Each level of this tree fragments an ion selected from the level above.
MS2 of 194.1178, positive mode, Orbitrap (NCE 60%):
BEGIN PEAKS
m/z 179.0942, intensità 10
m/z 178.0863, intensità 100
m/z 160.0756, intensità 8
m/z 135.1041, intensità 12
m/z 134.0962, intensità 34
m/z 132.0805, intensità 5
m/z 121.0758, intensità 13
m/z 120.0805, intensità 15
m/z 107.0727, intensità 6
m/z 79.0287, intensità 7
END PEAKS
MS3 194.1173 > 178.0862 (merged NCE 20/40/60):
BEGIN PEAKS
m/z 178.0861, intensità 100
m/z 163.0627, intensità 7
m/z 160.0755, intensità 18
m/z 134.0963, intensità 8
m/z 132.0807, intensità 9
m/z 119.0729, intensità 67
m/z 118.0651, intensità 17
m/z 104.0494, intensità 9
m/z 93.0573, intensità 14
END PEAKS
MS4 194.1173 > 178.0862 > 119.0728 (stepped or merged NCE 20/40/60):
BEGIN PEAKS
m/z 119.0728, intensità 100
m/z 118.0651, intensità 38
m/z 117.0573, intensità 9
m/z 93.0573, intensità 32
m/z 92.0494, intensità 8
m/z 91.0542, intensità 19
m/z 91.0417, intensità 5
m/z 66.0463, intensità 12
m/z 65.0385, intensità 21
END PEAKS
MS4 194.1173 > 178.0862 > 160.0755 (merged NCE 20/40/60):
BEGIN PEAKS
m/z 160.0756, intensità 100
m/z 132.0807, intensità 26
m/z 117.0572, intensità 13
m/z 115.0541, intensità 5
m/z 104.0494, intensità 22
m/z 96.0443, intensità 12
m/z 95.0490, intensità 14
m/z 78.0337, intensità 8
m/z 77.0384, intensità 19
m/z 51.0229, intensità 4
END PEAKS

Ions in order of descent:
C11H16NO2+ -(CH4)-> C10H12NO2+ -(C2H3O2)-> C8H9N+
C11H16NO2+ -(CH4)-> C10H12NO2+ -(H2O)-> C10H10NO+
Q: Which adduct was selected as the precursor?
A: [M+H]+
Q: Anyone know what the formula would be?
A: C11H15NO2
Q: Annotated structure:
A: CCc1nc(C(C)C)ccc1C(=O)O
